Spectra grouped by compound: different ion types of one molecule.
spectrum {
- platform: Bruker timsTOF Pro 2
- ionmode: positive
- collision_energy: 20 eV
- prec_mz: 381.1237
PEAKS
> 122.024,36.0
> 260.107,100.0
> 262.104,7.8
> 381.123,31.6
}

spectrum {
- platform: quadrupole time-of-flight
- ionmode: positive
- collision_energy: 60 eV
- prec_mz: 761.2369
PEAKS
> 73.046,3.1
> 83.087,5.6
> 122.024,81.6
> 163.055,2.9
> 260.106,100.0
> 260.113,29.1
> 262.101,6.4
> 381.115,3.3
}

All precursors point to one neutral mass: 380.1164 from 381.1237 as [M+H]+; 380.1148 from 761.2369 as [2M+H]+.
Q: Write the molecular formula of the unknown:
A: C16H20N4O5S
Q: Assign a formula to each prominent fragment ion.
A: from the [2M+H]+ precursor, 260.106 C10H18N3O3S+; 122.024 C6H4NO2+
Q: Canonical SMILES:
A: Cc1noc(C)c1S(=O)(=O)N1CCCN(C(=O)c2ccc(O)nc2)CC1
